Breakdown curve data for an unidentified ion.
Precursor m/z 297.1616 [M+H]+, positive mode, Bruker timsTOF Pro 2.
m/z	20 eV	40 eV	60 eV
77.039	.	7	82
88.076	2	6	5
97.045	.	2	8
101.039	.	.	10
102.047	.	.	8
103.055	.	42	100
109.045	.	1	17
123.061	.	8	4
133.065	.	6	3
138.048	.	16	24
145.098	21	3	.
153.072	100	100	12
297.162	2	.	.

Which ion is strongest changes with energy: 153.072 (C9H10FO+) at the low end, 103.055 (C8H7+) at the high end.
Q: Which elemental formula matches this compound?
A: C15H21FN2O3
Q: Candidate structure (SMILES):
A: COc1cccc(F)c1C(C)NCC(=O)N1CCOCC1
Q: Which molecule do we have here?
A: 2-{[1-(2-fluoro-6-methoxyphenyl)ethyl]amino}-1-(morpholin-4-yl)ethan-1-one
